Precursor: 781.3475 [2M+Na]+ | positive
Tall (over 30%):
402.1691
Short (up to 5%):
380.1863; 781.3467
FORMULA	C23H25NO4
INSTRUMENT	Bruker timsTOF Pro 2
COLLISION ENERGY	20 eV
CCS	273.2
